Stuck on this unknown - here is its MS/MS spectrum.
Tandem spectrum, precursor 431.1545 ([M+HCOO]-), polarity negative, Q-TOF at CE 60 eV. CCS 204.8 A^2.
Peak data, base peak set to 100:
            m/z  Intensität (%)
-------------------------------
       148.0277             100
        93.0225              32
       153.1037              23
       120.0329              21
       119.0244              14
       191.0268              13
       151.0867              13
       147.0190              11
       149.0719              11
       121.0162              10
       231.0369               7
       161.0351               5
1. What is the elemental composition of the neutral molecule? C17H21F3N4O3
2. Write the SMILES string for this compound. O=C1CC2(CCN(C(=O)NCc3cccc(OCC(F)(F)F)n3)CC2)CN1
